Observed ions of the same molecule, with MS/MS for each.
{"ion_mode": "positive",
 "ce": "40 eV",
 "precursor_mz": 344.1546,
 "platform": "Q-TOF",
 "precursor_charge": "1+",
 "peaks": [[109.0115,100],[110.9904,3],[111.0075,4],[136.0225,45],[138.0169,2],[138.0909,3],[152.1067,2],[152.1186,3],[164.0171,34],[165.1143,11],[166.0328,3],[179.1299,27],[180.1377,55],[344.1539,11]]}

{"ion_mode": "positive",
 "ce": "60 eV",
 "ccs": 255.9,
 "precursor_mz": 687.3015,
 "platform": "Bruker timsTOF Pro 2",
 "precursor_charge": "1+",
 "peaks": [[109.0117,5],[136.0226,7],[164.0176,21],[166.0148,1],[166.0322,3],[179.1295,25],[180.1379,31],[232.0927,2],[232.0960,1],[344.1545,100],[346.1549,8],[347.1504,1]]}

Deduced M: 343.1473 from 344.1546 as [M+H]+, 343.1471 from 687.3015 as [2M+H]+.
What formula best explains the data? C17H21N5OS. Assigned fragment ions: from the [2M+H]+ precursor, 344.1545 C17H22N5OS+, 179.1295 C9H15N4+, 166.0322 C8H8NOS+, 164.0176 C8H6NOS+, 136.0226 C7H6NS+. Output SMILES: CC(C)(C)c1nnc2n1CCN(Cc1coc(-c3cccs3)n1)C2.
